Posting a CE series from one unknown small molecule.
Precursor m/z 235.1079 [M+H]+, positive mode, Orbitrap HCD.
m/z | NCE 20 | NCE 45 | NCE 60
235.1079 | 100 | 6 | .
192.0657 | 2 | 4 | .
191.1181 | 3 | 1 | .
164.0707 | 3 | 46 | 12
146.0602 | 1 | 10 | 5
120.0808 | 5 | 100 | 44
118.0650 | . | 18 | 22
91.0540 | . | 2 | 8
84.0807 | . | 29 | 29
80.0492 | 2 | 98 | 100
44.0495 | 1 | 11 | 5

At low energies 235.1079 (C12H15N2O3+) dominates the spectrum; 80.0492 (C5H6N+) does so at high energies.
fragments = 164.0707 C9H10NO2+, 146.0602 C9H8NO+, 120.0808 C8H10N+, 118.0650 C8H8N+, 84.0807 C5H10N+, 80.0492 C5H6N+, 44.0495 C2H6N+
formula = C12H14N2O3
smiles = CCN1C(=O)CC(C(=O)O)C1c1cccnc1
